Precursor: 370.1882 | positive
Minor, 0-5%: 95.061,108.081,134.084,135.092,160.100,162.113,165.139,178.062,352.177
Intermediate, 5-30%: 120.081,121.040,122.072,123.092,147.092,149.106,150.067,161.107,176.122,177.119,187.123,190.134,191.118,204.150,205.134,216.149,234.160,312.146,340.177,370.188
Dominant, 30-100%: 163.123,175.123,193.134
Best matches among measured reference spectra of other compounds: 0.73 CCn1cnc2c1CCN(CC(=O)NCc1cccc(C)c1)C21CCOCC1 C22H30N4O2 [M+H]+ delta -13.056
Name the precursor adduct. [M+H]+
Formula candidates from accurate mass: C19H23N5O3 (+2.3 ppm), C16H29F2NO4S (+6.5 ppm), C12H28FN7OS2 (+7.7 ppm), C24H23N3O (-8.6 ppm); 50 CHNOPSFCl formulas within 10 ppm
Which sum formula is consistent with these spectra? C19H23N5O3
What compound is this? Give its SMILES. CCn1cnc2c1CCN(Cc1nc(-c3ccoc3)no1)C21CCOCC1
Instrument: Bruker timsTOF Pro 2
Energy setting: 40 eV
CCS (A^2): 180.2
